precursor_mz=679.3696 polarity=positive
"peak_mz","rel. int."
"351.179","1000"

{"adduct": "[2M+Na]+", "formula": "C18H24N4O2", "fragments": "351.179 C18H24N4NaO2+", "instrument": "Bruker timsTOF Pro 2", "collision_energy": "20/40/60 eV combined", "ccs": "252.0"}
